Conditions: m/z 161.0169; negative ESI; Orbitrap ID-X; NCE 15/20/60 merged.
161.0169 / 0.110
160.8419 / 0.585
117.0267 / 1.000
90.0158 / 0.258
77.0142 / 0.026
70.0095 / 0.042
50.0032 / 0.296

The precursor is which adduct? [M-H]-. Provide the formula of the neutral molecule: C5H4F2N2O2. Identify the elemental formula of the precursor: C5H3F2N2O2-. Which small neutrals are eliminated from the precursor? CO2 (carbon dioxide) to 117.0267. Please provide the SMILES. O=C(O)c1ccn(C(F)F)n1.
